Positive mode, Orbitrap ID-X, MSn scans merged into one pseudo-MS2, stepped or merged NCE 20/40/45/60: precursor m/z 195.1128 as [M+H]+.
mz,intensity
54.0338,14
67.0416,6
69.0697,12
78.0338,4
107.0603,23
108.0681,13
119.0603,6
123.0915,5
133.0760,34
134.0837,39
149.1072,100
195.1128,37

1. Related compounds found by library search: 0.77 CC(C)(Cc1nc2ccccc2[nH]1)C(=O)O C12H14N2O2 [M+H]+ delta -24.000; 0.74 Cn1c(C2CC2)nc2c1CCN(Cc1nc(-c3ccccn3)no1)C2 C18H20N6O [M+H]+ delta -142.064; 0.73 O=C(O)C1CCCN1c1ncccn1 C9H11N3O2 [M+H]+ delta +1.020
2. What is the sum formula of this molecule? C10H14N2O2
3. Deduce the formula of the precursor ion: C10H15N2O2+
4. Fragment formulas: 149.1072 C9H13N2+; 134.0837 C8H10N2+; 133.0760 C8H9N2+; 108.0681 C6H8N2+; 107.0603 C6H7N2+
5. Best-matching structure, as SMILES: c1(CC(=O)O)cnc2n1CCCC2C
